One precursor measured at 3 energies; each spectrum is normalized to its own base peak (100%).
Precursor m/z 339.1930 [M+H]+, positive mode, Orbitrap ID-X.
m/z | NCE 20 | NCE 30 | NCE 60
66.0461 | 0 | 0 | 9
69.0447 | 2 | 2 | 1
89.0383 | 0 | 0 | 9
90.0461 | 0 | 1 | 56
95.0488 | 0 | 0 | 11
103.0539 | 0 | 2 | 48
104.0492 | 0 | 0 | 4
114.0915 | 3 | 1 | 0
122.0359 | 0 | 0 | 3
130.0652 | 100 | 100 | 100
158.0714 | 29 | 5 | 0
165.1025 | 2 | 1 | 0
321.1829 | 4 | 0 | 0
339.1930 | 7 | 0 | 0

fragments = 158.0714 C9H8N3+; 130.0652 C9H8N+; 103.0539 C8H7+; 95.0488 C6H7O+; 90.0461 C7H6+
formula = C18H22N6O
smiles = OC1CC(Cn2cccn2)CC1NCc1ccc(-n2ccnn2)cc1
